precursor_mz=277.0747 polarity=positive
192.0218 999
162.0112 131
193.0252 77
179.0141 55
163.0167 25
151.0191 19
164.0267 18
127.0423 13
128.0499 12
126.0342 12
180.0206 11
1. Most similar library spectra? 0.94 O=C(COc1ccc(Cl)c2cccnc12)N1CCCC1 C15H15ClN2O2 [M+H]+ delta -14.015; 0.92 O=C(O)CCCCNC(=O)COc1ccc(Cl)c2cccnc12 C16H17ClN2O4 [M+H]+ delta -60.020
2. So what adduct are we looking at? [M+H]+
3. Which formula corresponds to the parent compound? C14H13ClN2O2
4. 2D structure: c1ccc2c(Cl)ccc(OCC(=O)NC3CC3)c2n1
5. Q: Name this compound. 2-[(5-chloroquinolin-8-yl)oxy]-N-cyclopropylacetamide
6. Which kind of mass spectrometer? Bruker timsTOF Pro 2
7. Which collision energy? 40 eV
